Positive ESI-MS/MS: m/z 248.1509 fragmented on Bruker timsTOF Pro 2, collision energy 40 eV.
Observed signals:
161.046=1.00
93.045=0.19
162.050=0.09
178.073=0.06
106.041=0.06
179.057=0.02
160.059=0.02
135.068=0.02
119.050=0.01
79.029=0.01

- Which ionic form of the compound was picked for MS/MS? [M+H]+
- Formula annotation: C12H17N5O
- Annotated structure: CCC(C)(C)NC(=O)c1nc2nccc(C)n2n1
